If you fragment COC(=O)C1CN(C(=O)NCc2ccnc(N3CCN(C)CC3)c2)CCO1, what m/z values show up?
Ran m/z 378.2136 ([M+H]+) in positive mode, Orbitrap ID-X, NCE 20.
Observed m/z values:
378.2134 999 C18H28N5O4+
335.1713 125 C16H23N4O4+
333.1556 212 C16H21N4O4+
298.1631 57
267.1212 28 C12H17N3O4+
247.1553 40 C13H19N4O+
202.0973 34 C11H12N3O+
72.0804 900 C4H10N+
